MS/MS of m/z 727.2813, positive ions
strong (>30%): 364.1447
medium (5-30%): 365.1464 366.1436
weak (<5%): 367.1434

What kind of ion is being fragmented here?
[2M+H]+
Identify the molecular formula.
C16H21N5O3S
PRECURSOR_FORMULA:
C32H43N10O6S2+
Instrument:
Bruker timsTOF Pro 2
Energy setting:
20 eV
Collision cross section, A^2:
242.8
